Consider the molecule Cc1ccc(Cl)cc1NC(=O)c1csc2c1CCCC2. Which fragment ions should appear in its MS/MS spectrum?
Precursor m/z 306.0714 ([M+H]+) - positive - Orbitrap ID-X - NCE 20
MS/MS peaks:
mz 97.0106 intens 22 = C5H5S+
mz 139.0574 intens 902 = C8H11S+
mz 165.0368 intens 285 = C9H9OS+
mz 168.0210 intens 88 = C8H7ClNO+
mz 306.0714 intens 999 = C16H17ClNOS+
